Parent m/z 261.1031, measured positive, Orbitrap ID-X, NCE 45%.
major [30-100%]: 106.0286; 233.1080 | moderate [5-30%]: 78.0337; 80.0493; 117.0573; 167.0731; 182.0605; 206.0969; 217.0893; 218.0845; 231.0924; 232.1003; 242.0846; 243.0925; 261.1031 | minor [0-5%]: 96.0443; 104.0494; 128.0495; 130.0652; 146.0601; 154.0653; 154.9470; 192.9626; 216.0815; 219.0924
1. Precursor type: [M+H]+
2. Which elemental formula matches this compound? C17H12N2O
3. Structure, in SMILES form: O=C(C=Cc1ccc2ccccc2n1)c1ccncc1
